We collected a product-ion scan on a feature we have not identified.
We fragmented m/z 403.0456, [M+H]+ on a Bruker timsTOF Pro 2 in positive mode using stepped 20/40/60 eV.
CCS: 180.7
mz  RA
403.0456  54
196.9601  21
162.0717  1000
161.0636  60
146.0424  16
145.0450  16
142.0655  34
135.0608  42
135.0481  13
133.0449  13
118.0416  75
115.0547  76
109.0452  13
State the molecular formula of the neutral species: C19H16BrFN2O2. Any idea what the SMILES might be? O=C(NCCc1c[nH]c2ccc(F)cc12)C1COc2ccc(Br)cc21.
